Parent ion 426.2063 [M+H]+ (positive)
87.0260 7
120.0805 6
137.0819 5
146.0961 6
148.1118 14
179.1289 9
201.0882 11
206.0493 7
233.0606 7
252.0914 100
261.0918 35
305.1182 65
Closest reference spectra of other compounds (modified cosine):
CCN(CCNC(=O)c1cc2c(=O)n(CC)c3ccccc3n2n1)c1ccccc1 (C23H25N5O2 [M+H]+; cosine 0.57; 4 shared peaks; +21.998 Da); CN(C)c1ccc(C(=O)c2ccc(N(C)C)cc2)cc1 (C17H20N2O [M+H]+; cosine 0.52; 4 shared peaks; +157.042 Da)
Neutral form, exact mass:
425.1998
Formula:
C21H27N7OS
Give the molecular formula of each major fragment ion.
305.1182 C13H17N6OS+; 261.0918 C11H13N6S+; 206.0493 C8H8N5S+; 201.0882 C9H9N6+; 148.1118 C10H14N+
The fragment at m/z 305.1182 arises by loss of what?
C8H11N
Moieties:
amide, aniline nitrogen, thioether, benzene ring, pyrazole, pyrimidine
SMILES:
CCN(CCNC(=O)c1nc(N2CCSCC2)c2cnn(C)c2n1)c1ccccc1
Compound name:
N-{2-[ETHYL(PHENYL)AMINO]ETHYL}-1-METHYL-4-(THIOMORPHOLIN-4-YL)-1H-PYRAZOLO[3,4-D]PYRIMIDINE-6-CARBOXAMIDE
Which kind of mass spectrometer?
Orbitrap ID-X
CE:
NCE 60
